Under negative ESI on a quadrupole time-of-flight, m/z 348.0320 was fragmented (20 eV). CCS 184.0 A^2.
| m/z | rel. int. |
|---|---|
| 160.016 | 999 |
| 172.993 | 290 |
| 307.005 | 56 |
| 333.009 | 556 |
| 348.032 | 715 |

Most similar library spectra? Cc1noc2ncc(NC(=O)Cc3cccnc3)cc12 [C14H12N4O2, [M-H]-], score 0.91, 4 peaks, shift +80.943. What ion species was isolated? [M-H]-. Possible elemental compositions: C16H13Cl2N3O2 (+2.3 ppm), C10H13ClF4N3O2P (+6.5 ppm), C18H9FN3O2P (-6.8 ppm); 116 CHNOPSFCl formulas within 10 ppm. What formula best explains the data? C16H13Cl2N3O2. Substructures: amide; benzene ring; pyridine; aryl chloride. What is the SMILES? Cc1noc2ncc(NC(=O)C(C)c3ccc(Cl)c(Cl)c3)cc12. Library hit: 2-(3,4-dichlorophenyl)-N-{3-methyl-[1,2]oxazolo[5,4-b]pyridin-5-yl}propanamide.
